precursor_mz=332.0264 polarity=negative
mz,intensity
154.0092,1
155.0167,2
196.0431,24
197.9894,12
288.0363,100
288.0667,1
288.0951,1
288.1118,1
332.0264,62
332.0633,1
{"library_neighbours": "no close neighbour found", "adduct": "[M-H]-", "formula": "C12H15NO6S2", "neutral_losses": "CO2 (carbon dioxide) to 288.0363", "smiles": "Cc1cc(C(=O)O)ccc1S(=O)(=O)N1CCS(=O)(=O)CC1", "instrument": "Orbitrap ID-X", "collision_energy": "20% (normalized)"}
